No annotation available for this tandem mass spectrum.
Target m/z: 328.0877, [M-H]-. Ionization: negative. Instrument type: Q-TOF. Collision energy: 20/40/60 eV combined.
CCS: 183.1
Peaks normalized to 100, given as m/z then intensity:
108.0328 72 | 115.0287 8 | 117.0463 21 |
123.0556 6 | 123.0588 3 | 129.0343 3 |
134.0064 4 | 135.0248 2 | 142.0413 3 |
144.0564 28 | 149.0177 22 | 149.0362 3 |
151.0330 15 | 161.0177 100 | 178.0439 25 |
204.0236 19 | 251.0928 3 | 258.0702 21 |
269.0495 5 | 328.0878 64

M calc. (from [M-H]-): 328.0877 + 1.0073 = 329.0950 Da
Mass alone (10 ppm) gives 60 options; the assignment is C15H15N5O2S, error +1.0 ppm, RDBE 11.
MS2 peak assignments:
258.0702 C13H12N3OS-, loss of C2H2N2O
204.0236 C9H6N3OS-, loss of C6H8N2O
178.0439 C8H8N3S-, loss of C7H6N2O2
161.0177 C8H5N2S-, loss of C7H9N3O2
151.0330 C7H7N2S-, loss of C8H7N3O2
149.0177 C7H5N2S-, loss of C8H9N3O2
123.0556 C6H7N2O-, loss of C9H7N3OS
Product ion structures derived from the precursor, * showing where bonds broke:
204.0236 *C(=O)Nc1sc2c(c1C#N)CCNC2
178.0439 *Nc1sc2c(c1C#N)CCNC2
161.0177 *c1sc2c(c1C#N)CCNC2
151.0330 *Nc1sc2c(c1*)CCNC2
The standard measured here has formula C15H15N5O2S and structure COc1ccc(NC(=O)Nc2sc3c(c2C#N)CCNC3)cn1.
